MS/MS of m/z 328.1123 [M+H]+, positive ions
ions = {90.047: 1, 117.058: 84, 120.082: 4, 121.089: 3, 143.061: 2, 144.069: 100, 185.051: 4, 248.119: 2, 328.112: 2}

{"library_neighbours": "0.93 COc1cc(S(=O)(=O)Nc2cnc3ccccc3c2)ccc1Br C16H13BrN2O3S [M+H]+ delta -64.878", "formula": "C17H17N3O2S", "precursor_ion": "C17H18N3O2S+", "fragments": "185.051 C8H11NO2S+, 144.069 C9H8N2+, 121.089 C8H11N+, 120.082 C8H10N+", "smiles": "CN(C)c1cccc(S(=O)(=O)Nc2ccc3ncccc3c2)c1", "name": "3-(dimethylamino)-N-(quinolin-6-yl)benzene-1-sulfonamide", "instrument": "Bruker timsTOF Pro 2", "collision_energy": "40 eV", "ccs": "182.9"}
